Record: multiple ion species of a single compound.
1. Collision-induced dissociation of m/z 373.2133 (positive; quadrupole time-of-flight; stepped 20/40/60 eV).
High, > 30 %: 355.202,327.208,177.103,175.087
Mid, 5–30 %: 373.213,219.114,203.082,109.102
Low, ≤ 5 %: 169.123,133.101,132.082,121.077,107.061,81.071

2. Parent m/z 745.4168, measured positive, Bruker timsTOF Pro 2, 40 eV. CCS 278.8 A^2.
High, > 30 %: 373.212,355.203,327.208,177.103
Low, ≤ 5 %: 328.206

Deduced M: 372.2060 from 373.2133 as [M+H]+, 372.2048 from 745.4168 as [2M+H]+.
formula: C21H28N2O4
fragments: from the [2M+H]+ precursor, 373.212 C21H29N2O4+, 355.203 C21H27N2O3+, 327.208 C20H27N2O2+, 177.103 C10H13N2O+
smiles: O=C1CCCN1c1ccc(NC(=O)C(C)(CC(=O)O)C2CCCCC2)cc1
